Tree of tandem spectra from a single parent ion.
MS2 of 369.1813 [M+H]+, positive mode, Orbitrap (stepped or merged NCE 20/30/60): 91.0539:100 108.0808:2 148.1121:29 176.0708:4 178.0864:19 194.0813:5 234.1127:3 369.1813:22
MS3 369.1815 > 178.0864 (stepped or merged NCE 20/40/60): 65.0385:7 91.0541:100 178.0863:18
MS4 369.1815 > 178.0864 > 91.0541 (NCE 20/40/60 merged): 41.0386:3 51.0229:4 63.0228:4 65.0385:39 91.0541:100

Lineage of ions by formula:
C21H25N2O4+ -(C11H13NO2)-> C10H12NO2+ -(C3H5NO2)-> C7H7+
formula	C21H24N2O4
smiles	CC1(C)OC(C(=O)NCc2ccccc2)C(C(=O)NCc2ccccc2)O1
